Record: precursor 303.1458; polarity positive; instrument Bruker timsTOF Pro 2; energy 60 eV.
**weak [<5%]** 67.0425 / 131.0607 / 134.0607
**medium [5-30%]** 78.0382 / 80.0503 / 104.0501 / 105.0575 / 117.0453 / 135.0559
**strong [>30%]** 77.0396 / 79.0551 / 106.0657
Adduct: [M+H]+
Formula: C15H18N4O3
Name: 3-cyclopropyl-N-[(3S,4S)-4-(1H-pyrazol-4-yloxy)oxolan-3-yl]-1H-pyrrole-2-carboxamide
Smiles: O=C(NC1COCC1Oc1cn[nH]c1)c1[nH]ccc1C1CC1
